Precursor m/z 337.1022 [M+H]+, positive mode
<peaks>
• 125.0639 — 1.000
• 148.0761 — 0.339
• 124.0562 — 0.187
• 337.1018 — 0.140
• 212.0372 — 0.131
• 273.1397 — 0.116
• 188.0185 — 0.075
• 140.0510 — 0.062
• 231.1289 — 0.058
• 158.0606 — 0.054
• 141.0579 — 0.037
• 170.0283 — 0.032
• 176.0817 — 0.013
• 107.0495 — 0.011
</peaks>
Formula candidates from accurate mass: C16H17FN2O3S (+1.6 ppm), C13H18F2N2O4S (-1.8 ppm), C15H19ClF2O4 (+2.8 ppm), C11H24Cl2FN2O2P (+3.8 ppm), C13H19Cl2FN4O (+8.7 ppm); 93 CHNOPSFCl formulas within 10 ppm. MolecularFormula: C16H17FN2O3S. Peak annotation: 212.0372 C9H10NO3S+, 188.0185 C7H7FNO2S+, 148.0761 C9H10NO+, 124.0562 C7H7FN+. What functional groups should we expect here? amide; aniline nitrogen; sulfonamide; benzene ring; aryl fluoride. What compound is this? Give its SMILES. Cc1ccc(NS(=O)(=O)c2ccc(C)c(NC(C)=O)c2)cc1F. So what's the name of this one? N-{5-[(3-fluoro-4-methylphenyl)sulfamoyl]-2-methylphenyl}acetamide. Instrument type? Bruker timsTOF Pro 2. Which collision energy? 20 eV. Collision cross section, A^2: 182.6.
